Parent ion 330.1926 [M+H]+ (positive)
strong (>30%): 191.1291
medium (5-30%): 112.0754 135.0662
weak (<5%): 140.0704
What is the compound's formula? C17H23N5O2. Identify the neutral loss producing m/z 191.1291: C7H9NO2. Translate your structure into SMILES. CNC(=O)C1(c2nc(-c3ccc(NC(C)(C)C)cn3)no2)CCC1. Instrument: Orbitrap ID-X. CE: NCE 30%.
